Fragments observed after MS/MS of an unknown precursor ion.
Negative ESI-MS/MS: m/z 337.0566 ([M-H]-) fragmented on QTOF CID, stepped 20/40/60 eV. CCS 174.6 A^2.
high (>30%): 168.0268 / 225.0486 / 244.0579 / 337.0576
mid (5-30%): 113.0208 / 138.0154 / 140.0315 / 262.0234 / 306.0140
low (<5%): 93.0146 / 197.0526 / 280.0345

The [M-H]- assignment implies a neutral mass of 337.0566 + 1.0073 = 338.0639 Da.
Of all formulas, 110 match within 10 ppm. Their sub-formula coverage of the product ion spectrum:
C11H10F4N4O4 +0.2 ppm, 94%
C12H14F3N2O4P -1.3 ppm, 92%
C16H13ClF2N2O2 +1.5 ppm, 96%
C15H13F2N2O3P +2.0 ppm, 98%
Equal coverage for C16H13ClF2N2O2 and C15H13F2N2O3P in the MS/MS; the formula we report is C16H13ClF2N2O2 (+1.5 ppm, RDBE 10).
How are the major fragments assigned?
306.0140 C15H7ClF2NO2-, loss of methylamine (CH5N)
280.0345 C14H9ClF2NO-, loss of C2H3NO
262.0234 C14H7ClF2N-, loss of C2H5NO2
244.0579 C14H8F2NO-, loss of C2H4ClNO
168.0268 C8H4F2NO-, loss of C8H8ClNO
140.0315 C7H4F2N-, loss of C9H8ClNO2
138.0154 C7H2F2N-, loss of C9H10ClNO2
113.0208 C6H3F2-, loss of C10H9ClN2O2
Top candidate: 2-[(2-chlorophenyl)formamido]-2-(3,4-difluorophenyl)-N-methylacetamide, C16H13ClF2N2O2, SMILES CNC(=O)C(NC(=O)c1ccccc1Cl)c1ccc(F)c(F)c1
